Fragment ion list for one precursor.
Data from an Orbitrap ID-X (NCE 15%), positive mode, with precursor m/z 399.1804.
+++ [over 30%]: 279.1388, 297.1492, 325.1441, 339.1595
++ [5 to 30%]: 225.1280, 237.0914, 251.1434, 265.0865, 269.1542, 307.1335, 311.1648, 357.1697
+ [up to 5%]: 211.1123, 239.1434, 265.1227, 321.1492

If [M+H-H2O]+ is correct, the neutral compound is 399.1804 + 17.0033 = 416.1837 Da.
Considering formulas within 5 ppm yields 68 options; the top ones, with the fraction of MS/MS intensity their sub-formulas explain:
C14H30FN4O7P +0.2 ppm, 100%
C15H30ClFN4O6 -0.2 ppm, 100%
C23H28O7 +0.4 ppm, 100%
C13H26F2N6O7 +1.4 ppm, 100%
C15H32N2O9S +2.0 ppm, 97%
Coverage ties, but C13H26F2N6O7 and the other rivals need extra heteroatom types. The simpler C23H28O7 is right (+0.4 ppm; RDBE 10).
Key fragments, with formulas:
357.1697 C21H25O5+, loss of ketene (C2H2O)
339.1595 C21H23O4+, loss of acetic acid (C2H4O2)
325.1441 C20H21O4+, loss of C3H6O2
307.1335 C20H19O3+, loss of C3H8O3
297.1492 C19H21O3+, loss of C4H6O3
279.1388 C19H19O2+, loss of C4H8O4
251.1434 C18H19O+, loss of C5H8O5
Q: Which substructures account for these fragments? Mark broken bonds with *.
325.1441 *C(=O)C1(C)C(=O)C=CC2(C)c3c(O)cc(C(C)C)cc3C(O)C(*)C12
297.1492 *C1C(O)c2cc(C(C)C)cc(O)c2C2(C)C=CC(=O)C(*)(C)C12
Natural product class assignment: Terpenoids; Diterpenoids; Abeoabietane diterpenoids
Note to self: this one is COC(=O)C1(C)C(=O)C=CC2(C)c3c(O)cc(C(C)C)cc3C(O)C(OC(C)=O)C12, C23H28O7.
